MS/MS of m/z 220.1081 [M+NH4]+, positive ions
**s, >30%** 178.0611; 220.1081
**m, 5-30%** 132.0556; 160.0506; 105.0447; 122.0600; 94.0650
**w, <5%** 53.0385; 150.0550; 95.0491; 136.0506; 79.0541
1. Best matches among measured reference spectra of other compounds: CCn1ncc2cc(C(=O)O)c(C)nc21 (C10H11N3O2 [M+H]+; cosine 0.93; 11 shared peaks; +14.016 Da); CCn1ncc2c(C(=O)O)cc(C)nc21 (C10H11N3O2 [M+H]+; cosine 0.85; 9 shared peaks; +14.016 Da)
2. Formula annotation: C11H10N2O2
3. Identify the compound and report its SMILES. c1c(C(=O)O)ccc2nc(C)c(C)nc12
4. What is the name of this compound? 2,3-dimethylquinoxaline-6-carboxylic acid
5. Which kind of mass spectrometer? Orbitrap ID-X
6. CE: merged NCE 20/30/60
